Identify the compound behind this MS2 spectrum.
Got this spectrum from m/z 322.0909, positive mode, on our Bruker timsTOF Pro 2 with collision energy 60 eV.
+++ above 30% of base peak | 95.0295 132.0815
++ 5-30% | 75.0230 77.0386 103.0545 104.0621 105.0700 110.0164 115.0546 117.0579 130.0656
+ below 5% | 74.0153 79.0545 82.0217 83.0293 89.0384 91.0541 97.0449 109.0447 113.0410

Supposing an [M+H]+ ion, M works out to 322.0909 - 1.0073 = 321.0836 Da.
Mass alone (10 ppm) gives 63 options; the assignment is C16H16FNO3S, error +0.4 ppm, RDBE 9.
Top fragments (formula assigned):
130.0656 C9H8N+, loss of C7H9FO3S
105.0700 C8H9+, loss of C8H8FNO3S
95.0295 C6H4F+, loss of C10H13NO3S
77.0386 C6H5+, loss of C10H12FNO3S; phenyl
75.0230 C6H3+, loss of C10H14FNO3S
Formula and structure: C16H16FNO3S; COc1ccc(F)cc1S(=O)(=O)N1CCc2ccccc2C1
